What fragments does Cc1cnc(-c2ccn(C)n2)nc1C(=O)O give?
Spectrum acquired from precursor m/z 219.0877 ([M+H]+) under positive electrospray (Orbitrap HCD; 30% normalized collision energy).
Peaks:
#1 219.0878 49 (C10H11N4O2+)
#2 175.0980 824 (C9H11N4+)
#3 173.0823 1000 (C9H9N4+)
#4 148.0869 25
#5 146.0712 42
#6 108.0555 66
#7 68.0492 684
